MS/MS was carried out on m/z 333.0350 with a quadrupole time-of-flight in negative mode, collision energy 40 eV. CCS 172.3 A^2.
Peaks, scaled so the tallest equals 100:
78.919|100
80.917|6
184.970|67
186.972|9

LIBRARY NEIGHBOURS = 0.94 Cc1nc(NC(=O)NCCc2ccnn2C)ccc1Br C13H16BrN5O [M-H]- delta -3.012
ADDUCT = [M-H]-
NEUTRAL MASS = 334.0429
FORMULA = C14H15BrN4O
PRECURSOR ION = C14H14BrN4O-
FRAGMENTS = 184.970 C6H6BrN2-, 78.919 Br-
RDBE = 9
SMILES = Cc1nc(NC(=O)NCCc2cccnc2)ccc1Br
